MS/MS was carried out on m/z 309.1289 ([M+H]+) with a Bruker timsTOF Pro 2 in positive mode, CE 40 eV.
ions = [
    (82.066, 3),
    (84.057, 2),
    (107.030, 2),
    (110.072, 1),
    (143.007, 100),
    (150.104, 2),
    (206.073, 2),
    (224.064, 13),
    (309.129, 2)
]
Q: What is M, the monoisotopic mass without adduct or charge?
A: 308.1204
Q: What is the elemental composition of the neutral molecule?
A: C15H18ClFN4
Q: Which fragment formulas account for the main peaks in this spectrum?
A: 224.064 C12H12ClFN+, 143.007 C7H5ClF+, 82.066 C5H8N+
Q: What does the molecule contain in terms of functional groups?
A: tertiary amine; benzene ring; piperidine; aryl fluoride; aryl chloride
Q: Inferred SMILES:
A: Cn1cnnc1C1CCN(Cc2ccc(Cl)cc2F)CC1
Q: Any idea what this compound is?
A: 1-[(4-chloro-2-fluorophenyl)methyl]-4-(4-methyl-4H-1,2,4-triazol-3-yl)piperidine
